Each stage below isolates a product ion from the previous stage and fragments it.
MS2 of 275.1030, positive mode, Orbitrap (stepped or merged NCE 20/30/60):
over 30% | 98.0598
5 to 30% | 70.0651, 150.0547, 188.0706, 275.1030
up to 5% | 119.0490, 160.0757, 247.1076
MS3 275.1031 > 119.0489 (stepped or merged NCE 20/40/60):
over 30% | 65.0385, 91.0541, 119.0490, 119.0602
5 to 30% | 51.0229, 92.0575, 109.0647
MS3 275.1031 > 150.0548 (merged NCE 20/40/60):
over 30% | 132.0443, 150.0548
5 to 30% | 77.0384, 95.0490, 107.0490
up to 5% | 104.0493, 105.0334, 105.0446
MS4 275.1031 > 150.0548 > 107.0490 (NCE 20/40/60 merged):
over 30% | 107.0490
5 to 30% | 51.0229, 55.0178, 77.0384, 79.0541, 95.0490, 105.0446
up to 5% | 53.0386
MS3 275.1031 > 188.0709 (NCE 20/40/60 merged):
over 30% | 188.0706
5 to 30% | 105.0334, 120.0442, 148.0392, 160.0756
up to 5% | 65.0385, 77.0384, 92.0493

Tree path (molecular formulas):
C14H15N2O4+ -(C6H8N2O3)-> C8H7O+
C14H15N2O4+ -(C6H7NO2)-> C8H8NO2+ -(CHNO)-> C7H7O+
C14H15N2O4+ -(C3H5NO2)-> C11H10NO2+
Q: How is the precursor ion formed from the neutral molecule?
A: [M+H]+
Q: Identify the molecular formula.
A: C14H14N2O4
Q: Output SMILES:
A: CN1C(=O)CCC(N2Cc3ccc(O)cc3C2=O)C1=O
Q: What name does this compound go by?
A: 3-(6-Hydroxy-1-oxoisoindolin-2-yl)-1-methylpiperidine-2,6-dione
